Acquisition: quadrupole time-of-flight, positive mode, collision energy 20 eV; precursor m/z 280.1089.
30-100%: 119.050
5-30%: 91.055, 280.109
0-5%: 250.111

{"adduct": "[M+H]+", "formula": "C16H13N3O2", "groups": "amide; benzene ring", "smiles": "Cc1ccccc1C(=O)Nc1nonc1-c1ccccc1", "name": "2-methyl-N-(4-phenyl-1,2,5-oxadiazol-3-yl)benzamide"}
